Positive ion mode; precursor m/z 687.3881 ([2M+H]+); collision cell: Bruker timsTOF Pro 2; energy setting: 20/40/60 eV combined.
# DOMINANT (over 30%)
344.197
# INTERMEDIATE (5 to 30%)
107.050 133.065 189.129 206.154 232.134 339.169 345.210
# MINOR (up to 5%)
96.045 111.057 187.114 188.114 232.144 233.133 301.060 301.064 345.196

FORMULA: C19H25N3O3
FRAGMENTS: 344.197 C19H26N3O3+; 232.134 C14H18NO2+; 206.154 C13H20NO+; 189.129 C13H17O+; 133.065 C9H9O+; 107.050 C7H7O+
SMILES: c1(C)cc(CNC(=O)N2CCC(CCc3ccc(O)cc3)CC2)on1
